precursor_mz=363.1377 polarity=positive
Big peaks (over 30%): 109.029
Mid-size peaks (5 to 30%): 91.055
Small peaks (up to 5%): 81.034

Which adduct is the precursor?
[M+H]+
Which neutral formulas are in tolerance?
C18H22N2O4S (+1.1 ppm), C17H25F2O2PS (+6.4 ppm), C18H23ClN4S (-7.7 ppm), C14H18N8O2S (+8.5 ppm); 101 CHNOPSFCl formulas within 10 ppm
What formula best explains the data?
C18H22N2O4S
Annotation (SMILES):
Cc1ccc(S(=O)(=O)N2CCCN(C(=O)c3occc3C)CC2)cc1
Title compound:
1-(4-methylbenzenesulfonyl)-4-(3-methylfuran-2-carbonyl)-1,4-diazepane
MS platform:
Bruker timsTOF Pro 2
Which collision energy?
60 eV
CCS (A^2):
260.0
